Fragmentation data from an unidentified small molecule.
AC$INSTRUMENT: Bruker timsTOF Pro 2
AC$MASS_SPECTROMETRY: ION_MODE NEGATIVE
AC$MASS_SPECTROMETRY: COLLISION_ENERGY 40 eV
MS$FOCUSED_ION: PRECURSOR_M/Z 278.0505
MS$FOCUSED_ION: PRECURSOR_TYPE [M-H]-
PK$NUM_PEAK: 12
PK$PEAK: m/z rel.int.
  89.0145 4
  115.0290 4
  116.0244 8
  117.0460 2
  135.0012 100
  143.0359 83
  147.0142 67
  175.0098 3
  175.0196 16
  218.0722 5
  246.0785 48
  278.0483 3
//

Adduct [M-H]- -> M = 278.0505 + 1.0073 = 279.0578 Da
Searched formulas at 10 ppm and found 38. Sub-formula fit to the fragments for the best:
C14H9N5S -0.3 ppm, 99%
C9H12F2N3O3P -2.4 ppm, 85%
C11H10FN5OS -4.4 ppm, 100%
C6H8ClF2N9 +6.6 ppm, 85%
C13H14ClN3S -6.9 ppm, 100%
Result: C14H9N5S (-0.3 ppm, RDBE 13). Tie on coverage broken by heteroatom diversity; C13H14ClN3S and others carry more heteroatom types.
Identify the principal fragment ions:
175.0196 C8H5N3S-, loss of C6H3N2
135.0012 C6H3N2S-, loss of C8H5N3
Fragments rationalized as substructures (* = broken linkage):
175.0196 *Sc1nnc(-c2ccccc2)[nH]1
135.0012 *Sc1ccc(C#N)cn1
Verdict: 6-[(5-phenyl-4H-1,2,4-triazol-3-yl)sulfanyl]pyridine-3-carbonitrile, formula C14H9N5S, SMILES N#Cc1ccc(Sc2nnc(-c3ccccc3)[nH]2)nc1.
